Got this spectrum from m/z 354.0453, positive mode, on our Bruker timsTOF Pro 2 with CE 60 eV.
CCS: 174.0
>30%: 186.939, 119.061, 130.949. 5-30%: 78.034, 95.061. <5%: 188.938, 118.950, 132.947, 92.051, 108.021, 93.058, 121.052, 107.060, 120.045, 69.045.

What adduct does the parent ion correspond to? [M+H]+
Molecular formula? C14H16BrN3O3
Which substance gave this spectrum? 2-[(4R)-1-(5-bromo-3-methylfuran-2-carbonyl)-4-methoxypyrrolidin-2-yl]-1H-imidazole
Best-matching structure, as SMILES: COC1CC(c2ncc[nH]2)N(C(=O)c2oc(Br)cc2C)C1
